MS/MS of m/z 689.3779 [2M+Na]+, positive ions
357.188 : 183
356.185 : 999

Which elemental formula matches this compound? C19H27NO4. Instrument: Bruker timsTOF Pro 2. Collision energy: 40 eV. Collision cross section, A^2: 258.6.
